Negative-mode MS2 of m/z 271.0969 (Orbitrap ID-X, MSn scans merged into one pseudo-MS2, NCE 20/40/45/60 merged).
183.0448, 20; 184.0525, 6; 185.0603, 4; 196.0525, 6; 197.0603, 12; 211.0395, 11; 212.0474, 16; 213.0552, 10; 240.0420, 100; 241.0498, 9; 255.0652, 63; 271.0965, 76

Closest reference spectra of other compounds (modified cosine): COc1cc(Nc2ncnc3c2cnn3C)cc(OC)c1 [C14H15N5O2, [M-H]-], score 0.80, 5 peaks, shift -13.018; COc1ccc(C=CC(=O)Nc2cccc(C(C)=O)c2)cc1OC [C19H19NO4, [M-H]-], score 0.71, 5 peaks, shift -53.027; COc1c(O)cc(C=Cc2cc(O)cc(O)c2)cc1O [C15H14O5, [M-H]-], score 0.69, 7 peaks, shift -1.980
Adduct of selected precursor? [M-H]-
Chemical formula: C16H16O4
Fragment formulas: 255.0652 C15H11O4-; 240.0420 C14H8O4-; 212.0474 C13H8O3-; 211.0395 C13H7O3-; 197.0603 C13H9O2-
What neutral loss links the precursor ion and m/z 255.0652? CH4
Biosynthetic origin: Shikimates and Phenylpropanoids / Stilbenoids
Detected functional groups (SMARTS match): phenol, methoxy, benzene ring
What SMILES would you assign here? COc1cc(C=Cc2ccc(O)c(O)c2)cc(OC)c1
Give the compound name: 3'-Hydroxypterostilbene
What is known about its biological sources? Sphaerophysa salsula
